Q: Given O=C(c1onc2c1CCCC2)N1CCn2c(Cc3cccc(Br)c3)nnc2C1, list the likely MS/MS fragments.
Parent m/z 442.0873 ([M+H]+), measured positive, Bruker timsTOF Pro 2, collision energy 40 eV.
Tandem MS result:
(442.088, 100); (249.998, 73); (150.056, 52); (193.098, 46); (291.025, 42); (414.093, 40); (165.103, 39); (293.040, 32); (265.021, 29); (168.965, 26); (195.977, 18); (122.061, 12); (264.015, 11); (319.020, 11); (124.076, 10); (177.103, 9); (143.074, 9); (386.098, 7); (94.066, 7); (80.014, 5)
CCS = 204.8
